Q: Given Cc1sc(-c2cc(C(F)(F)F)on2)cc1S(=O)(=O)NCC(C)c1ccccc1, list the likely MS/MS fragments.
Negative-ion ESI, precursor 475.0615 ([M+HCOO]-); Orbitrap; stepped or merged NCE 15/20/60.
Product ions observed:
# m/z Relative annotation
65.998 23 C3NO-
136.001 100
429.056 38 C18H16F3N2O3S2-
